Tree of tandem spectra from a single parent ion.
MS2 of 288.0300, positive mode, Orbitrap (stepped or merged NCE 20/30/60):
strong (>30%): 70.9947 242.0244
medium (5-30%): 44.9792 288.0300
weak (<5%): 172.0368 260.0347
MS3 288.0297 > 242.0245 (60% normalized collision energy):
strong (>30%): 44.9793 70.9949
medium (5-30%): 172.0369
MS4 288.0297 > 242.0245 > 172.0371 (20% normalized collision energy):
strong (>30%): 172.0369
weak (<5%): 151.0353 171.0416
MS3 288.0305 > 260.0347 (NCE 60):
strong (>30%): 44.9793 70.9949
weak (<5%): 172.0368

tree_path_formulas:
C12H9F3NO2S+ -(CH2O2)-> C11H7F3NS+
C12H9F3NO2S+ -(CO)-> C11H9F3NOS+
Adduct: [M+H]+
Formula: C12H8F3NO2S
Smiles: O=C(O)Cc1csc(-c2cccc(C(F)(F)F)c2)n1
